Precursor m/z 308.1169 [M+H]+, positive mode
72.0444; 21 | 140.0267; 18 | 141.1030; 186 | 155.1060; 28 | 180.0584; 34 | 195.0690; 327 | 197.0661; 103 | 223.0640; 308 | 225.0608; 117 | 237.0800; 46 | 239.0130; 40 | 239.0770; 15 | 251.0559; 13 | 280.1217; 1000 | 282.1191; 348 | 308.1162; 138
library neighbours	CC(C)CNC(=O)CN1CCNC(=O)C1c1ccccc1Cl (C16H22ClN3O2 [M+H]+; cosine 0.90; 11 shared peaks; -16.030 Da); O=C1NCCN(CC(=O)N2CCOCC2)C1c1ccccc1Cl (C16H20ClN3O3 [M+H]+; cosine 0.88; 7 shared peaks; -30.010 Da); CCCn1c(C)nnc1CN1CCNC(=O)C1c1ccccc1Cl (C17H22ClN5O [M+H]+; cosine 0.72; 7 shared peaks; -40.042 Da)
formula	C15H18ClN3O2
fragments	280.1217 C14H19ClN3O+; 237.0800 C12H14ClN2O+; 223.0640 C11H12ClN2O+; 195.0690 C10H12ClN2+; 141.1030 C7H13N2O+
groups	amide; lactam; tertiary amine; benzene ring; piperazine; aryl chloride
smiles	C=CCNC(=O)CN1CCNC(=O)C1c1ccccc1Cl
instrument	Bruker timsTOF Pro 2
collision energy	20 eV
ccs	168.8
